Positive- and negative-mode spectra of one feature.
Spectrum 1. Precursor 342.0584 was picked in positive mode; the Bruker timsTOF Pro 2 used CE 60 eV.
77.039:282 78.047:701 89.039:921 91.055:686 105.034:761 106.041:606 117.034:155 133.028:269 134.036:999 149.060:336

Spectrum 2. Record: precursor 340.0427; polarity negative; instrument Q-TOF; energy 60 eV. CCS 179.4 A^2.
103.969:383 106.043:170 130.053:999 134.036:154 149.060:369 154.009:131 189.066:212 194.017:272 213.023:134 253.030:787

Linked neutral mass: 341.0511 from 342.0584 as [M+H]+; 341.0500 from 340.0427 as [M-H]-
Q: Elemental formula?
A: C13H15N3O4S2
Q: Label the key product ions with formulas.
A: from the [M+H]+ precursor, 149.060 C9H9O2+; 105.034 C7H5O+; 91.055 C7H7+; 89.039 C7H5+; 77.039 C6H5+
Q: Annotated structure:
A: CCc1nnc(NS(=O)(=O)c2ccc(C)c(C(=O)OC)c2)s1
